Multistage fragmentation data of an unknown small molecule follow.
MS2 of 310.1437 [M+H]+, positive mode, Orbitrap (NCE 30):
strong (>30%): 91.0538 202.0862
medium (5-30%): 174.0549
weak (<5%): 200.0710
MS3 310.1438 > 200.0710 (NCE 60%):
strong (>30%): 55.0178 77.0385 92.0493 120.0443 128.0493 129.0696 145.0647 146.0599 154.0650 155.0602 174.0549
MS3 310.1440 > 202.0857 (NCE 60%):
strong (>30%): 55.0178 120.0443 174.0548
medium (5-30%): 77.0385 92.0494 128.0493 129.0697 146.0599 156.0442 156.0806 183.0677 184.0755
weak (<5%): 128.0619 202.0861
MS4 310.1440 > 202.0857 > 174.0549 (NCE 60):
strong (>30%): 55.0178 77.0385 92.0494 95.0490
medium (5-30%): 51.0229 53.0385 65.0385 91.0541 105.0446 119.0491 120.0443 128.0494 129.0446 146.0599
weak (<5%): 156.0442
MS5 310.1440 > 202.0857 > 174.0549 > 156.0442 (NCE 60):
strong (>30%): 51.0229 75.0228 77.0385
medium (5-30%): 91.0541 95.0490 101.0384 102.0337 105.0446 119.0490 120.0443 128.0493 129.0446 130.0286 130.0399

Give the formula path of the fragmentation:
C19H20NO3+ -(C7H10O)-> C12H10NO2+
C19H20NO3+ -(C7H8O)-> C12H12NO2+ -(C2H4)-> C10H8NO2+ -(H2O)-> C10H6NO+
1. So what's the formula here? C19H19NO3
2. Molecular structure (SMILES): O=c1c(CCCOCc2ccccc2)c(O)[nH]c2ccccc12
